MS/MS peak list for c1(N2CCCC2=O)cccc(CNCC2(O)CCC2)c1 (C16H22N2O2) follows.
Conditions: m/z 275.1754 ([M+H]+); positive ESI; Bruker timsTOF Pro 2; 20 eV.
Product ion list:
{(174.092,999) [C11H12NO+], (240.139,70) [C16H18NO+], (257.166,652) [C16H21N2O+], (275.176,237) [C16H23N2O2+]}
CCS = 166.2
